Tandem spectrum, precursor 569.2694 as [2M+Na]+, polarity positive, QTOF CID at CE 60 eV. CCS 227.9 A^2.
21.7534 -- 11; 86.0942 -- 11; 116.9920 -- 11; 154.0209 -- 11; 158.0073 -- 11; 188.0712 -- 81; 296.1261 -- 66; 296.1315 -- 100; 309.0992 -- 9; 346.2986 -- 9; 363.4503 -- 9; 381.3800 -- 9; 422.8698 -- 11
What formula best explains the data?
C13H23NO3S
Structural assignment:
O=S(=O)(CC1CCC1)N1CCCC1C1CCCO1
